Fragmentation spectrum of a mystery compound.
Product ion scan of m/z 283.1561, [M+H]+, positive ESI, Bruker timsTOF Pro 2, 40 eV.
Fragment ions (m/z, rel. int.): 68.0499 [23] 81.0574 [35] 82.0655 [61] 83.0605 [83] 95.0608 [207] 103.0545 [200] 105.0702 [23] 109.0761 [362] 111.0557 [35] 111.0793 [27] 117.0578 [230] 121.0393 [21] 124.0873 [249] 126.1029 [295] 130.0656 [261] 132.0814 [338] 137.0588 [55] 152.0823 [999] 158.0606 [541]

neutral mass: 282.1481
fragments: 158.0606 C10H8NO+; 152.0823 C7H10N3O+; 109.0761 C6H9N2+
formula: C16H18N4O
groups: amide, benzene ring, indole, pyrazole
smiles: Cc1ccc2[nH]c(C(=O)Nc3c(C)nn(C)c3C)cc2c1
name: 5-methyl-N-(1,3,5-trimethyl-1H-pyrazol-4-yl)-1H-indole-2-carboxamide
